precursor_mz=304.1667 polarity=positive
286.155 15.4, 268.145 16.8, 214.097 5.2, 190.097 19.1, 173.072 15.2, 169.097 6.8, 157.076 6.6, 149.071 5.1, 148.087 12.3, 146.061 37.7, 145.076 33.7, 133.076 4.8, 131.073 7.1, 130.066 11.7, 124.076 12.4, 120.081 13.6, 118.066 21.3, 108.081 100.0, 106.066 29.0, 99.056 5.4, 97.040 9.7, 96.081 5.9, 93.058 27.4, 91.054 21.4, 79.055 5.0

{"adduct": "[M+H]+", "neutral_mass": "303.1583", "formula": "C16H21N3O3", "fragments": "146.061 C9H8NO+; 108.081 C7H10N+; 106.066 C7H8N+", "smiles": "Cc1ccc(NC(=O)Cc2noc(CC(O)C(C)C)n2)cc1", "instrument": "Bruker timsTOF Pro 2", "collision_energy": "40 eV", "ccs": "178.1"}
